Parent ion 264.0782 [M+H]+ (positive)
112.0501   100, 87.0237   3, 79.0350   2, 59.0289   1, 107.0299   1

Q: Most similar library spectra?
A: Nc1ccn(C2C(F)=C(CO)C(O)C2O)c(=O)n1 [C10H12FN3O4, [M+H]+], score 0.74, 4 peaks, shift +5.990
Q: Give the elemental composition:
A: C9H11F2N3O4
Q: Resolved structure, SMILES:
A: FC1(F)C(O)C(CO)OC1n1ccc(N)nc1=O
Q: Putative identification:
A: gemcitabine
Q: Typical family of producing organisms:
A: Trichocomaceae
Q: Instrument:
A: Orbitrap ID-X
Q: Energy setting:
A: NCE 30%
